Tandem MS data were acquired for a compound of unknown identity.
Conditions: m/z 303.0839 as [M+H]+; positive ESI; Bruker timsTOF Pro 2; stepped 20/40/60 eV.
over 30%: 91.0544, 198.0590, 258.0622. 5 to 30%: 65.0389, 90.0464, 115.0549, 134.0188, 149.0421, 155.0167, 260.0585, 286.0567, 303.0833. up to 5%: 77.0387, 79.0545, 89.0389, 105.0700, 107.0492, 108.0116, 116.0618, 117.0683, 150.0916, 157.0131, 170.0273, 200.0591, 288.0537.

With [M+H]+ as the ion type, we get M = 303.0839 - 1.0073 = 302.0766.
Q: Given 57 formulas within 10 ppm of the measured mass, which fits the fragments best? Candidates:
C12H10N6O4 +0.9 ppm, 73%
C10H12F2N6OS +1.6 ppm, 95%
C12H18N2O3S2 +2.4 ppm, 95%
C7H10F4N6O3 +5.2 ppm, 73%
Rather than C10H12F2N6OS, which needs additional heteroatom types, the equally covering C12H18N2O3S2 is selected (+2.4 ppm, RDBE 5).
Going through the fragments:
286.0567 C12H16NO3S2+, loss of ammonia (H3N)
258.0622 C11H16NO2S2+, loss of formamide (or NH3 + CO) (CH3NO)
198.0590 C9H12NO2S+, loss of C3H7NOS
155.0167 C7H7O2S+, loss of C5H12N2OS
91.0544 C7H7+, loss of C5H12N2O3S2; benzyl/tropylium
Solution: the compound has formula C12H18N2O3S2 and SMILES NC(=O)C(C)SCc1cccc(S(=O)(=O)N(C)C)c1.
WARNING: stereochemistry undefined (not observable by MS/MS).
